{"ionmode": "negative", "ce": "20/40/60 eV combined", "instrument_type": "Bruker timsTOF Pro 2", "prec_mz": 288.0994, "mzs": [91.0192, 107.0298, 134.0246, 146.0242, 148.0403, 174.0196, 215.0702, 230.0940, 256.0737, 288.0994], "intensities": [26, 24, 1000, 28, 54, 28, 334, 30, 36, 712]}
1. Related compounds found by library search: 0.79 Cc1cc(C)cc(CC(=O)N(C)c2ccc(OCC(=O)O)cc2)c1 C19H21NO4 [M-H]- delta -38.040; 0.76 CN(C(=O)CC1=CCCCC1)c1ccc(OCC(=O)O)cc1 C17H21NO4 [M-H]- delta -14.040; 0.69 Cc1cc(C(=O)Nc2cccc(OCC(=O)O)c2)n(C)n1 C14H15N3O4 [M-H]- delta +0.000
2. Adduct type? [M-H]-
3. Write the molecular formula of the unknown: C14H15N3O4
4. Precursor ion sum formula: C14H14N3O4-
5. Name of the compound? methyl 2-{3-[2-(1H-pyrazol-1-yl)acetamido]phenoxy}acetate
6. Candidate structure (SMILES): COC(=O)COc1cccc(NC(=O)Cn2cccn2)c1
